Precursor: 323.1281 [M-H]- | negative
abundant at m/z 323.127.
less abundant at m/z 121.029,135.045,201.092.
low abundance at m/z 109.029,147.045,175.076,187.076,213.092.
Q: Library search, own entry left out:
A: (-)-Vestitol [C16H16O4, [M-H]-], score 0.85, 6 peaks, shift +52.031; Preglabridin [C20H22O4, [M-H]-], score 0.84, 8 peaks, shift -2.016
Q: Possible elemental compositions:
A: C12H21F5O4 (-1.9 ppm), C20H20O4 (-2.4 ppm), C8H18ClFN10O (+5.0 ppm); 27 CHNOPSFCl formulas within 5 ppm
Q: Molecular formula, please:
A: C20H20O4
Q: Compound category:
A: Pyranoisoflavonoids
Q: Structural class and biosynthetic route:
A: Shikimates and Phenylpropanoids / Isoflavonoids
Q: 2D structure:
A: CC1(C)C=Cc2c(ccc3c2OCC(c2ccc(O)cc2O)C3)O1
Q: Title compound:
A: Glabridin
Q: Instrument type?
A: Orbitrap ID-X
Q: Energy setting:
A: NCE 20%
